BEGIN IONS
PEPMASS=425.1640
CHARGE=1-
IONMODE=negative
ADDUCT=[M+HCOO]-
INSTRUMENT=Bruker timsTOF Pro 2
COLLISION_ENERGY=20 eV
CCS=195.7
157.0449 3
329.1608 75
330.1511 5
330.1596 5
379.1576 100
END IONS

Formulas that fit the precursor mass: C18H22F2N4O3 (-0.5 ppm), C13H25F5N4OS (-3.0 ppm), C12H24F4N4O5 (-6.5 ppm), C14H28ClF3N2O4 (-8.3 ppm); 94 CHNOPSFCl formulas within 10 ppm. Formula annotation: C18H22F2N4O3. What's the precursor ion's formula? C19H23F2N4O5-. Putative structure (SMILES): Cc1noc(C2CCN(C(=O)NCCc3ccccc3OC(F)F)CC2)n1.
